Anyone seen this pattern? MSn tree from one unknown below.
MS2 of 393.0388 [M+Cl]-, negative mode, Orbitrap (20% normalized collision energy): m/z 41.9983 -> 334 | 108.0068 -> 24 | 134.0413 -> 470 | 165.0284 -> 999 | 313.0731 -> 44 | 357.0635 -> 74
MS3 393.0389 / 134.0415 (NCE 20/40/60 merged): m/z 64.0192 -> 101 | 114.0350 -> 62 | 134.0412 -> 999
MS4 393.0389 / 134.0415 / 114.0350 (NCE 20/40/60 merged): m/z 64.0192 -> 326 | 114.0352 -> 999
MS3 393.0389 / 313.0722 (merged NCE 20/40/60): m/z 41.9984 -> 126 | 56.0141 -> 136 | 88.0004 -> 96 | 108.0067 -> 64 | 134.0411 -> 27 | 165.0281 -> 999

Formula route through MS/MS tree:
C14H10ClF4N4O3-, minus CHClO2 gives C13H9F4N4O-
FORMULA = C14H10F4N4O3
SMILES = O=c1onc(Cc2ccc(F)cc2)n1Cc1nc(CC(F)(F)F)no1
